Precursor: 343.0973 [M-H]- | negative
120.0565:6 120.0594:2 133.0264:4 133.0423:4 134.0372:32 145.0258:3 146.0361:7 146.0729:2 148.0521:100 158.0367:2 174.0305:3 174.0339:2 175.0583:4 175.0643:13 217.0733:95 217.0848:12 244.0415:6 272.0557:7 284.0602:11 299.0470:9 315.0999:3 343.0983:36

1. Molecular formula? C17H17ClN4O2
2. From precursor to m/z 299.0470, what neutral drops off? C2H6N
3. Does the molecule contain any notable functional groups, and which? amide; lactam; benzene ring; pyridine; piperazine; aryl chloride
4. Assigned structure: c1(N2CCNC(=O)C2)ccc(NC(=O)c2cccc(Cl)c2C)cn1
5. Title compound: 3-chloro-2-methyl-N-[6-(3-oxopiperazin-1-yl)pyridin-3-yl]benzamide
6. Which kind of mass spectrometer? Bruker timsTOF Pro 2
7. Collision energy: 40 eV
8. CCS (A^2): 189.1
